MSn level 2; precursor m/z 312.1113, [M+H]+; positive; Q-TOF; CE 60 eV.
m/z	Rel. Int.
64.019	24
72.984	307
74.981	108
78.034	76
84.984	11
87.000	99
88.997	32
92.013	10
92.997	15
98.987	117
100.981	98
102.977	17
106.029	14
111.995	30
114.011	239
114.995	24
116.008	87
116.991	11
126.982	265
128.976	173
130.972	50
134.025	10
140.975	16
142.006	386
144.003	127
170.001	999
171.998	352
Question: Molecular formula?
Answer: C14H18ClN3O3
Question: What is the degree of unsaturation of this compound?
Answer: 7
Question: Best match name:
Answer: (3S)-4-(5-chloro-6-methoxypyridine-3-carbonyl)-3-ethyl-1,4-diazepan-2-one
Question: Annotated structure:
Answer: CCC1C(=O)NCCCN1C(=O)c1cnc(OC)c(Cl)c1
